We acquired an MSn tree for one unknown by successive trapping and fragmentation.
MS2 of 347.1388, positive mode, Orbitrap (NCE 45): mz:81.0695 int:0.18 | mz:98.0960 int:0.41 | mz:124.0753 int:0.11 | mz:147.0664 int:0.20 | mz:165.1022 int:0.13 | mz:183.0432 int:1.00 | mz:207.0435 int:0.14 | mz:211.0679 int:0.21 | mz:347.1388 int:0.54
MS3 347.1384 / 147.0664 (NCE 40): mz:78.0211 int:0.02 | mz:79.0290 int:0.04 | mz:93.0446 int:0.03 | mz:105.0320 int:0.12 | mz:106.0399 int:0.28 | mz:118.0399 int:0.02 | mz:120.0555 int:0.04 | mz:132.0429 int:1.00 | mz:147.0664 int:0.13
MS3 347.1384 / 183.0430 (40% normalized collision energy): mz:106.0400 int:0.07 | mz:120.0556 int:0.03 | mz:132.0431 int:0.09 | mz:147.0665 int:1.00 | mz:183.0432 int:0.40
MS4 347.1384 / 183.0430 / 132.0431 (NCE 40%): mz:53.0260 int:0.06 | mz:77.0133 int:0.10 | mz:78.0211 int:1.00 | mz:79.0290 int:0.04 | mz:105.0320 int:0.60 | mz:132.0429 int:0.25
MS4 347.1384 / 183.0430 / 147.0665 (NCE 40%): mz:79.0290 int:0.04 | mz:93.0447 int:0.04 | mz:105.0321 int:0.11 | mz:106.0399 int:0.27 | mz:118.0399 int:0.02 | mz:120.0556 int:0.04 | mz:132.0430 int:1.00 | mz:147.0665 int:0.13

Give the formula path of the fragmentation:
C16H20ClN6O+, minus C9H13ClN2O gives C7H7N4+
C16H20ClN6O+, minus C9H12N2O gives C7H8ClN4+, minus CH4Cl gives C6H4N4+
C16H20ClN6O+, minus C9H12N2O gives C7H8ClN4+, minus ClH gives C7H7N4+
The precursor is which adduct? [M+H]+. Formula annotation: C16H19ClN6O. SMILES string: CC1CCN(C(=O)CC#N)CC1N(C)c1nc(Cl)nc2[nH]ccc12.
